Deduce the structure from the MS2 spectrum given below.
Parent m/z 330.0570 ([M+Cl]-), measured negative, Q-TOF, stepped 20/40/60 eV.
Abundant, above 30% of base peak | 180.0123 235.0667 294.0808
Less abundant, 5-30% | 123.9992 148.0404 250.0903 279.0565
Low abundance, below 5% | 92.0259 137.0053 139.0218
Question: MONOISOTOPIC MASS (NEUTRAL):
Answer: 295.0878
Question: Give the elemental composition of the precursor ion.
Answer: C14H17ClNO4S-
Question: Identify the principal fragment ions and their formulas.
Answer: 294.0808 C14H16NO4S-, 235.0667 C12H13NO2S-, 180.0123 C8H6NO2S-
Question: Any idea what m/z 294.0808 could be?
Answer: C14H16NO4S-
Question: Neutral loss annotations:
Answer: ClH (hydrogen chloride) to 294.0808
Question: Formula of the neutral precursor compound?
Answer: C14H17NO4S
Question: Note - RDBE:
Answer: 7
Question: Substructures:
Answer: carboxylic acid, amide, benzene ring, pyrrolidine
Question: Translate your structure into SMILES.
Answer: CS(=O)c1ccc(C(=O)N2CCC(C)(C(=O)O)C2)cc1
